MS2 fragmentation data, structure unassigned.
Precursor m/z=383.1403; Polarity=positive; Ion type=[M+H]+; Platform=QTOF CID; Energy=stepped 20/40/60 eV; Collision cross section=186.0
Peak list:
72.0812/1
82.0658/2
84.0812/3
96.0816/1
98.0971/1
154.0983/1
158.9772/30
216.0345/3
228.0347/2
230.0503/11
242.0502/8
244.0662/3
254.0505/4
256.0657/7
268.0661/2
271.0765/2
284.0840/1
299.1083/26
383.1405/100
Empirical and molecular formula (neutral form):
C18H24Cl2N4O
Molecule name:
1-[3-(2,6-dichlorophenyl)propyl]-4-[(5-methyl-1,2,4-oxadiazol-3-yl)methyl]-1,4-diazepane
2D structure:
Cc1nc(CN2CCCN(CCCc3c(Cl)cccc3Cl)CC2)no1
